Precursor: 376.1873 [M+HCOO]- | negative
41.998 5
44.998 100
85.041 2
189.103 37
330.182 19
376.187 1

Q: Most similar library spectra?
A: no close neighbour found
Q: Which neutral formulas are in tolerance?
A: C16H27F2N3S (-0.8 ppm), C13H26ClN7O (+1.1 ppm), C18H25N3O3 (-1.5 ppm), C10H27ClFN7O2 (-2.4 ppm); 14 CHNOPSFCl formulas within 5 ppm
Q: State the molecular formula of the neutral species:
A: C18H25N3O3
Q: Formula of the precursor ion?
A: C19H26N3O5-
Q: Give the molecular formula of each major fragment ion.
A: 330.182 C18H24N3O3-; 189.103 C11H13N2O-; 41.998 CNO-
Q: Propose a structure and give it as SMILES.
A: O=C1CC(c2ccccc2)N(C(=O)NC2CCC(O)CC2)CCN1
Q: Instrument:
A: Orbitrap ID-X, MSn scans merged into one pseudo-MS2
Q: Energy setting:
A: NCE 15/20/40/60 merged
